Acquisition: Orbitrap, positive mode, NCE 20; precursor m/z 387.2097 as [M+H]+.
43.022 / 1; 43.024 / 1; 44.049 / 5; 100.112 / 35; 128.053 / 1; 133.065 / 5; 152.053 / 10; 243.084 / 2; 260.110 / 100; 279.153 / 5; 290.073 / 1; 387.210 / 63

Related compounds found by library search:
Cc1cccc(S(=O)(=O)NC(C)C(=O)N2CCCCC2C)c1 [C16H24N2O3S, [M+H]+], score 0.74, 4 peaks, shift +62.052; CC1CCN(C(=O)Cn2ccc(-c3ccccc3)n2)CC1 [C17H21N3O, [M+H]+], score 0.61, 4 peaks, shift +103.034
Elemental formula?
C22H30N2O2S
Product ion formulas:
260.110 C15H18NOS+, 152.053 C8H10NS+, 100.112 C6H14N+
Assign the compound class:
Carboxylic acids and derivatives / Amino acids, peptides, and analogues
Canonical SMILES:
CCC(C)CNCC(=O)N1CCc2sccc2C1COc1cccc(C)c1
Name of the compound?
RU-SKI 43
